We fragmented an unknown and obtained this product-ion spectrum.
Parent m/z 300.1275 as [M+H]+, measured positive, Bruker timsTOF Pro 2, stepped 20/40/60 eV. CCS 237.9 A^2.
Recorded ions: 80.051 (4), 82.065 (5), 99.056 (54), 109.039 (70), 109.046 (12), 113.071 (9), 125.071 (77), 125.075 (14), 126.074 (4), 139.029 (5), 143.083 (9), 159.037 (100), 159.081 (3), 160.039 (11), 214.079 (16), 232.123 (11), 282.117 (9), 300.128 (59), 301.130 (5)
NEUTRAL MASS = 299.1194
PRECURSOR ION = C12H16F2N5O2+
FRAGMENTS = 159.037 C6H5F2N2O+; 125.071 C6H9N2O+; 109.039 C5H5N2O+
FORMULA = C12H15F2N5O2
RDBE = 7
GROUPS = amide, urea, pyrazole
SMILES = Cc1cc(C(=O)N2CC(N3CCNC3=O)C2)nn1C(F)F
